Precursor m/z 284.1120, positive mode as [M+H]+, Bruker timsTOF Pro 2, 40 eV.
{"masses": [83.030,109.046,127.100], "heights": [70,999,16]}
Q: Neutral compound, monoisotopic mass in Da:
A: 283.1042
Q: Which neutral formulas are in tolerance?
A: C7H18FN7S2 (-0.7 ppm), C14H18FNO2S (+1.8 ppm), C13H17NO6 (-3.1 ppm), C9H13N7O4 (+6.4 ppm), C14H15F2NO3 (+9.6 ppm); 19 CHNOPSFCl formulas within 10 ppm
Q: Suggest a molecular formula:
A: C14H18FNO2S
Q: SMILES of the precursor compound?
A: O=C(CS(=O)Cc1cccc(F)c1)NC1CCCC1
Q: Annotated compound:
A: N-cyclopentyl-2-[(3-fluorophenyl)methanesulfinyl]acetamide
